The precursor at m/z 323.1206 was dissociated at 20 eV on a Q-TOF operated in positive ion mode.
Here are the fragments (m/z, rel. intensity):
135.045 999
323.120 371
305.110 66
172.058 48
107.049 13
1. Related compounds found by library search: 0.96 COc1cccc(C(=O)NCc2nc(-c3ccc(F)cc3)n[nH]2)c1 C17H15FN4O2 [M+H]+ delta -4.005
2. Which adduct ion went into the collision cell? [M+H]+
3. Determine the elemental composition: C16H16F2N2O3
4. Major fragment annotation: 305.110 C16H15F2N2O2+, 172.058 C8H8F2NO+
5. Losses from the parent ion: H2O (water) to 305.110
6. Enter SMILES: Cc1ccc(C(=O)NCc2cccc(OCC(F)F)n2)cc1O
